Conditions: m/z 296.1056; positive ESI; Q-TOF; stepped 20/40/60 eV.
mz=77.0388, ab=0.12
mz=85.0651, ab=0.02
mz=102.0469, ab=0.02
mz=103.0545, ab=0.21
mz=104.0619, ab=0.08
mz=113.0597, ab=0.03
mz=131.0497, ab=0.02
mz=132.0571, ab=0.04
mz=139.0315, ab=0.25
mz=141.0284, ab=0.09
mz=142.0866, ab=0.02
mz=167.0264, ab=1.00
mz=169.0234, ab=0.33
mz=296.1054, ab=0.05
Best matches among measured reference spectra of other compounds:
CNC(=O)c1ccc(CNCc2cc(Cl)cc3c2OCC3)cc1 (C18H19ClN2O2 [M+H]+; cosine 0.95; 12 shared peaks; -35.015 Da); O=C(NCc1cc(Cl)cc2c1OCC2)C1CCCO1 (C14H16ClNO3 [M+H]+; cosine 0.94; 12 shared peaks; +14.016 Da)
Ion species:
[M+H]+
exact_mass_neutral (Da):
295.0975
Formula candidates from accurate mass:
C11H19FNO5P (-0.6 ppm), C7H16F3N3O6 (-2.7 ppm), C15H18ClNO3 (+2.7 ppm), C13H14F5NO (-4.2 ppm), C13H15ClFN5 (-5.7 ppm); 36 CHNOPSFCl formulas within 10 ppm
Q: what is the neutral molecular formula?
C15H18ClNO3
Product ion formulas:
167.0264 C9H8ClO+, 139.0315 C8H8Cl+, 113.0597 C6H9O2+, 104.0619 C8H8+, 103.0545 C8H7+, 77.0388 C6H5+
Structure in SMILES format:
O=C(NCc1cc(Cl)cc2c1OCC2)C1CCCOC1
